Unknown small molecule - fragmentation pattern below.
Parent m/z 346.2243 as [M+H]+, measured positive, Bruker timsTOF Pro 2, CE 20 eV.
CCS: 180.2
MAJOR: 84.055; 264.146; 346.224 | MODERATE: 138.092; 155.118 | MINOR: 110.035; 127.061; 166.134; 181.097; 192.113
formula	C18H27N5O2
smiles	Cc1noc(C)c1CC(C)NC(=O)Nc1ccnn1C1CCCCC1
